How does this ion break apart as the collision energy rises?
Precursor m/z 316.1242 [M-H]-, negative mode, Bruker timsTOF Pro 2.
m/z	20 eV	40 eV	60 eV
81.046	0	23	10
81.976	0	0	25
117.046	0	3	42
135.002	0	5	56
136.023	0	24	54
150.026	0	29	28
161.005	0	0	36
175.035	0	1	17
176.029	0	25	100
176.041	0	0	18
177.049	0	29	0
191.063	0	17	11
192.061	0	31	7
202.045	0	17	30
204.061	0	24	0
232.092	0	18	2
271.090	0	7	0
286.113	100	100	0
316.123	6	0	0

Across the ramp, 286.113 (C14H16N5S-) is the base peak at the low end and 176.029 (C8H6N3S-) at the high end.
Fragments	286.113 C14H16N5S-, 204.061 C10H10N3S-, 202.045 C10H8N3S-, 192.061 C9H10N3S-, 177.049 C9H9N2S-, 176.041 C9H8N2S-, 176.029 C8H6N3S-, 175.035 C9H7N2S-
Formula	C15H19N5OS
Smiles	CCc1cc2c(NC(CO)c3ccnn3C)nc(C)nc2s1
Name	2-({6-ethyl-2-methylthieno[2,3-d]pyrimidin-4-yl}amino)-2-(1-methyl-1H-pyrazol-5-yl)ethan-1-ol
